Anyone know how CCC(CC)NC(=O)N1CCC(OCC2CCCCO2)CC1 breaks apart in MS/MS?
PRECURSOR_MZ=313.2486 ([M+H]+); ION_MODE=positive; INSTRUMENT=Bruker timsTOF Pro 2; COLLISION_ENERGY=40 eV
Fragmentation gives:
79.0554 3
81.0708 11
82.0659 2
84.0818 100
99.0814 5
110.0606 7
128.0713 2
